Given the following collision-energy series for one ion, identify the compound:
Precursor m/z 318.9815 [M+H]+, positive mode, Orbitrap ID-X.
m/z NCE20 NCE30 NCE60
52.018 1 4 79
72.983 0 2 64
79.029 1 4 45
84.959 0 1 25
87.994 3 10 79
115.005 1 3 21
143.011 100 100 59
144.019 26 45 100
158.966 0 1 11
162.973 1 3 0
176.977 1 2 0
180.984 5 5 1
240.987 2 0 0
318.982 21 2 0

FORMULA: C10H8Cl2N4O2S
SMILES: O=S(=O)(NNc1ccc(Cl)nn1)c1ccc(Cl)cc1
NAME: 4-chloro-N'-(6-chloro-3-pyridazinyl)benzenesulfonohydrazide
